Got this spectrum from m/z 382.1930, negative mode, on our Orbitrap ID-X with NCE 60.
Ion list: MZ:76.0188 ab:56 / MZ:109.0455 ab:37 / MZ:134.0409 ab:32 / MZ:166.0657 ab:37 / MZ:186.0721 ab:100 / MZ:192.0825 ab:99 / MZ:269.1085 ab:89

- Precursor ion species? [M-H]-
- Formula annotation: C22H26FN3O2
- What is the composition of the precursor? C22H25FN3O2-
- Assign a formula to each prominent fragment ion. 192.0825 C11H11FNO-; 186.0721 C12H9FN-; 76.0188 C5H2N-
- Which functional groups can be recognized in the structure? amide; benzene ring; pyridine; aryl fluoride
- What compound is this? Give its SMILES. Cc1c(F)cc(C(=O)NC2CC2)cc1-c1ccc(C(=O)NCC(C)(C)C)cn1
- Title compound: Losmapimod
